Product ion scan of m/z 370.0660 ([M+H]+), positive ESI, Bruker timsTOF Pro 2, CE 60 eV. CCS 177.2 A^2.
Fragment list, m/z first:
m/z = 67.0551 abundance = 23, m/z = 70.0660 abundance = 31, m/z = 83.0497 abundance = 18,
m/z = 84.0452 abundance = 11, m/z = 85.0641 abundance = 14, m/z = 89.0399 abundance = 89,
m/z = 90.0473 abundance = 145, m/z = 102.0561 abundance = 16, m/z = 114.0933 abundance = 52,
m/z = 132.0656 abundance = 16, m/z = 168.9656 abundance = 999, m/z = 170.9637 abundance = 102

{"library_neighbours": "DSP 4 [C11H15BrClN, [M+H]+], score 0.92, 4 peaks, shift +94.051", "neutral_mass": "369.0576", "formula": "C16H20BrNO4", "smiles": "O=C(O)CCN(C(=O)Cc1cccc(Br)c1)C1CCOCC1"}
